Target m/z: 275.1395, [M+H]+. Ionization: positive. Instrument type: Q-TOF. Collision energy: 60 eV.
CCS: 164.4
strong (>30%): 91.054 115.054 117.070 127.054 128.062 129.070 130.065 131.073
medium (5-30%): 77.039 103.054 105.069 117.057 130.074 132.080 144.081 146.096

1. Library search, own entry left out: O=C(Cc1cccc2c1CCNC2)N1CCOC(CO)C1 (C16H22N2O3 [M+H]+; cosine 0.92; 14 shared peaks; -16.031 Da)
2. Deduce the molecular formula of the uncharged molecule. C15H18N2O3
3. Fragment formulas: 129.070 C10H9+; 128.062 C10H8+; 117.070 C9H9+
4. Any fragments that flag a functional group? 91.054 = benzyl/tropylium
5. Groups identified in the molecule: carboxylic acid, amide, primary amine, benzene ring
6. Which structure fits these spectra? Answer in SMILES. NCC1c2ccccc2CCN1C(=O)C1CC1C(=O)O
